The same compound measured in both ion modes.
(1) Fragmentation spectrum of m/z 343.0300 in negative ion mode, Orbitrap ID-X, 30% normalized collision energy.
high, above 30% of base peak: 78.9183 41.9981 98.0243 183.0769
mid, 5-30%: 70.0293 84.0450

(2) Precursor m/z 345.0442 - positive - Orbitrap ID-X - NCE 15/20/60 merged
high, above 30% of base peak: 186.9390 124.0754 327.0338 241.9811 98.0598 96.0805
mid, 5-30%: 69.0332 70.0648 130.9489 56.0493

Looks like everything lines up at 344.0373 from 343.0300 as [M-H]-; 344.0369 from 345.0442 as [M+H]+ neutral.
1. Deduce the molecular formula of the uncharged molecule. C13H17BrN2O4
2. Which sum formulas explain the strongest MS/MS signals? from the [M-H]- precursor, 183.0769 C8H11N2O3-; 98.0243 C4H4NO2-; 78.9183 Br-; 70.0293 C3H4NO-; 41.9981 CNO-
3. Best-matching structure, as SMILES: Cc1cc(C(=O)NCC(O)CN2CCCC2=O)oc1Br
